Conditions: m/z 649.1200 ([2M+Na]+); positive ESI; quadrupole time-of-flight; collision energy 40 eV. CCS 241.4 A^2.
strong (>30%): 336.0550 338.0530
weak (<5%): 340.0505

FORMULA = C13H16ClN3O2S
